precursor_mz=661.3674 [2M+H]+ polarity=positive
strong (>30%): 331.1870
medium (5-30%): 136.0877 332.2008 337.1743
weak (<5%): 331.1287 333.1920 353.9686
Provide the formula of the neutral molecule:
C16H22N6O2
Major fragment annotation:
331.1870 C16H23N6O2+, 136.0877 C7H10N3+
Candidate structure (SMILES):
CC1Cc2c(C(=O)NCc3cnc(N(C)C)nc3)n[nH]c2C(C)O1
Instrument:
Bruker timsTOF Pro 2
Which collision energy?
20 eV
Collision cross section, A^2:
249.6
